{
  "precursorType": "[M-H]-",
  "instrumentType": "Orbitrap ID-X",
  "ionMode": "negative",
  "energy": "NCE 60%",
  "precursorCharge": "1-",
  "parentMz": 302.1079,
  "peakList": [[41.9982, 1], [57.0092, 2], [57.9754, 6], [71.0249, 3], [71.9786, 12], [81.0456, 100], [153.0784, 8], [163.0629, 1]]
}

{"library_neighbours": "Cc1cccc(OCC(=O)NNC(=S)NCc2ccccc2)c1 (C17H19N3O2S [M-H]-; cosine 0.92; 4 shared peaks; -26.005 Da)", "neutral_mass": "303.1154", "candidate_formulas": "C14H17N5OS (-0.7 ppm), C8H16F3N5O4 (-0.9 ppm), C9H17F4N5S (+3.6 ppm), C16H18ClN3O (+4.4 ppm), C11H18FN5O2S (-4.4 ppm); 19 CHNOPSFCl formulas within 5 ppm", "formula": "C14H17N5OS", "fragments": "153.0784 C6H9N4O-; 81.0456 C4H5N2-; 71.9786 CN2S-", "smiles": "c1ccc(CNC(=S)NNC(=O)Cn2ccc(C)n2)cc1"}
